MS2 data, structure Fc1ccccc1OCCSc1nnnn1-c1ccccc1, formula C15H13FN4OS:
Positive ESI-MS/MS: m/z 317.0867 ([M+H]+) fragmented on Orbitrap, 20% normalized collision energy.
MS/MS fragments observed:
91.0541[5]; 92.0493[7]; 109.0447[8]; 117.0446[22]; 119.0602[24]; 137.0396[10]; 139.0552[74]; 142.9960[100]; 149.0166[43]; 150.0245[34]; 151.0206[8]; 151.0324[22]; 171.0274[85]; 177.0480[25]; 274.0696[45]; 317.0858[47]
